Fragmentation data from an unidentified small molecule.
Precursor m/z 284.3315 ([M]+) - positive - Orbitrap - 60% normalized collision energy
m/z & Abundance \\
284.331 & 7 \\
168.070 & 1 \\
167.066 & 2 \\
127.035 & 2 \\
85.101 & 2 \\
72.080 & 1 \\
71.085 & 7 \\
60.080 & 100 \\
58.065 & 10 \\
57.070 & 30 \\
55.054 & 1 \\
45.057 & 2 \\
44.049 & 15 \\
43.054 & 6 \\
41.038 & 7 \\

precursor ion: C19H42N+
fragments: 60.080 C3H10N+; 57.070 C4H9+; 44.049 C2H6N+
diagnostic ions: 60.080 = protonated trimethylamine, 58.065 = dimethyliminium, 57.070 = butyl cation
formula: C19H42N+
class: Organic nitrogen compounds > Organonitrogen compounds > Quaternary ammonium salts
np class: Fatty acids; Fatty acyls; Hydrocarbons
groups: quaternary ammonium, long alkyl chain
name: cetrimonium
smiles: CCCCCCCCCCCCCCCC[N+](C)(C)C
reported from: Streptomyces mobaraensis
